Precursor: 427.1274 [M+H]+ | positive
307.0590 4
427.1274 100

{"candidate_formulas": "C20H19ClN6O3 (-1.4 ppm), C13H30Cl2FN4O2PS (+3.1 ppm), C14H23FN4O8S (-4.6 ppm); 132 CHNOPSFCl formulas within 5 ppm", "formula": "C20H19ClN6O3", "fragments": "307.0590 C13H12ClN4O3+", "smiles": "Cn1c(=O)c(C(=O)N2CCN(c3ccccn3)CC2)nn(-c2ccc(Cl)cc2)c1=O", "instrument": "Orbitrap ID-X", "collision_energy": "20% (normalized)"}
